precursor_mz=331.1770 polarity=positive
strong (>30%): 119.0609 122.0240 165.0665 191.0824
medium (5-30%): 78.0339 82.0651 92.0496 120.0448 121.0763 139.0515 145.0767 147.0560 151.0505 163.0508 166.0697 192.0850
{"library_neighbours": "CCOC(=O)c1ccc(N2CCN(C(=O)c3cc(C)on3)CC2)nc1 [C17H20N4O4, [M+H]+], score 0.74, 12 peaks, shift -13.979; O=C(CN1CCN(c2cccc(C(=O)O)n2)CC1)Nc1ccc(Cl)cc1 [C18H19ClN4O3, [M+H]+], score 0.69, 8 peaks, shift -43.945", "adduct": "[M+H]+", "formula": "C17H22N4O3", "fragments": "191.0824 C10H11N2O2+; 165.0665 C8H9N2O2+; 163.0508 C8H7N2O2+; 147.0560 C8H7N2O+; 145.0767 C9H9N2+; 122.0240 C6H4NO2+; 119.0609 C7H7N2+; 78.0339 C5H4N+", "rdbe": "9", "smiles": "CCOC(=O)c1ccc(N2CCN(Cc3cc(C)on3)CC2)nc1", "instrument": "Bruker timsTOF Pro 2", "collision_energy": "60 eV", "ccs": "181.3"}
